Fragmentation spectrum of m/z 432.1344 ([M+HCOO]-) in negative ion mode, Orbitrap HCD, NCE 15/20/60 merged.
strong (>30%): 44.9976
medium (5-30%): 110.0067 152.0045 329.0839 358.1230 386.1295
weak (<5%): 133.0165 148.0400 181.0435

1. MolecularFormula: C18H21N5O3S
2. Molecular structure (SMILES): CCNC(=O)Cn1cc(-c2csc(-c3ccc(OCC)c(OC)c3)n2)nn1
